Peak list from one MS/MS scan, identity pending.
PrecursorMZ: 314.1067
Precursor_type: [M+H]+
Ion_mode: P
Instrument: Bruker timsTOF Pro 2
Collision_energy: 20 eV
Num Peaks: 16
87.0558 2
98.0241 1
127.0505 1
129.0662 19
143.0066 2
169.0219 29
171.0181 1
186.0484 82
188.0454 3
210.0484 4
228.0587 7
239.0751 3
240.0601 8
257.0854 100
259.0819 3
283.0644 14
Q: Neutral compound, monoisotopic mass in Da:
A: 313.0993
Q: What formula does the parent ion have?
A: C14H18ClFN3O2+
Q: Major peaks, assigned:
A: 283.0644 C13H13ClFN2O2+, 257.0854 C12H15ClFN2O+, 186.0484 C9H10ClFN+, 169.0219 C9H7ClF+, 129.0662 C5H9N2O2+
Q: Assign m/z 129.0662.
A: C5H9N2O2+
Q: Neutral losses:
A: CH5N (methylamine) to 283.0644
Q: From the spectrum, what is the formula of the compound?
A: C14H17ClFN3O2
Q: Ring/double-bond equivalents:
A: 7
Q: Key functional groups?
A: amide, urea, benzene ring, aryl fluoride, aryl chloride
Q: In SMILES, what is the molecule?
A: N(C(=O)CCNC(=O)NC)C1CC1c1ccc(Cl)c(F)c1
